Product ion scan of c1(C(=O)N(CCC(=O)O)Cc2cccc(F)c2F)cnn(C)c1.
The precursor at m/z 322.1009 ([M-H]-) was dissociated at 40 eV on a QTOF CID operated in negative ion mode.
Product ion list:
# Product m/z | norm. int. | Annotation
79.030 | 3 | C4H3N2-
81.045 | 12 | C4H5N2-
93.015 | 20 | 
100.019 | 32 | 
106.041 | 3 | C5H4N3-
113.021 | 100 | C6H3F2-
120.025 | 100 | C7H3FN-
148.020 | 15 | C8H3FNO-
155.062 | 2 | 
168.028 | 10 | C8H4F2NO-
176.052 | 9 | C10H7FNO-
182.049 | 11 | 
183.057 | 4 | 
201.047 | 10 | 
202.054 | 5 | 
203.063 | 4 | 
209.059 | 2 | 
214.043 | 5 | 
215.050 | 16 | 
230.073 | 9 | C12H9FN3O-
